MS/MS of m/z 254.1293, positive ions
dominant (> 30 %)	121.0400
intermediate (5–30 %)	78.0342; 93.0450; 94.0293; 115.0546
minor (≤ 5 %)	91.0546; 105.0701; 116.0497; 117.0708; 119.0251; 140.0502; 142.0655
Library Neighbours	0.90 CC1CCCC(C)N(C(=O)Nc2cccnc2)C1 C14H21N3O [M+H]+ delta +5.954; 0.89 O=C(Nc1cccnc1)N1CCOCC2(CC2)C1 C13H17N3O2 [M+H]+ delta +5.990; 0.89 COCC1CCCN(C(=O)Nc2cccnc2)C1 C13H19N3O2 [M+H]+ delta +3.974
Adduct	[M+H]+
Neutral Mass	253.1215
Formula	C15H15N3O
Diagnostic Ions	91.0546 = benzyl/tropylium
Smiles	O=C(Nc1cccnc1)N1CCc2ccccc2C1
Instrument	Bruker timsTOF Pro 2
Collision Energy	60 eV
Ccs	163.9
